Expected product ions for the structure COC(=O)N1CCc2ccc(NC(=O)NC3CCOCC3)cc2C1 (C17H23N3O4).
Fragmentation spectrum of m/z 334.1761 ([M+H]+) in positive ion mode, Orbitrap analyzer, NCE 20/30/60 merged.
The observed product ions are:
tall (> 30 %):
102.091 [C5H12NO+]
medium (5–30 %):
43.018 [C2H3O+]	57.070 [C4H9+]	67.054 [C5H7+]	85.064 [C5H9O+]	233.092 [C12H13N2O3+]	334.176 [C17H24N3O4+]
short (≤ 5 %):
55.054 [C4H7+]	120.080 [C8H10N+]	146.060 [C9H8NO+]	175.086 [C10H11N2O+]
